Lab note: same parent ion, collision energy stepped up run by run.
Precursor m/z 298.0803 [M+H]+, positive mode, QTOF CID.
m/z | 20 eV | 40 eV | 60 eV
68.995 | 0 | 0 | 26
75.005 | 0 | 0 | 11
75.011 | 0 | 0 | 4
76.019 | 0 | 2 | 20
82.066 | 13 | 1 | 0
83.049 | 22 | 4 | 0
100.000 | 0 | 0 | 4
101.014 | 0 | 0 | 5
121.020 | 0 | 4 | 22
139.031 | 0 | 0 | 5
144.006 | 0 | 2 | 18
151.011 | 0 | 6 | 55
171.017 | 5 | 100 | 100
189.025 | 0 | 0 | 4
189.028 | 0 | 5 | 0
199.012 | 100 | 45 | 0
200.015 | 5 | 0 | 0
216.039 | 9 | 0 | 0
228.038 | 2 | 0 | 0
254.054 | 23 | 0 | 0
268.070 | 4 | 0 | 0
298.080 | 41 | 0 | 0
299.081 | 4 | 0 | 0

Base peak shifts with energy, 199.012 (C8H2F3N2O+) first, then 171.017 (C7H2F3N2+) at the top of the ramp.
{"formula": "C13H10F3N3O2", "smiles": "N#Cc1cc(C(=O)N2C3COCC2C3)cnc1C(F)(F)F", "name": "5-{3-oxa-6-azabicyclo[3.1.1]heptane-6-carbonyl}-2-(trifluoromethyl)pyridine-3-carbonitrile"}
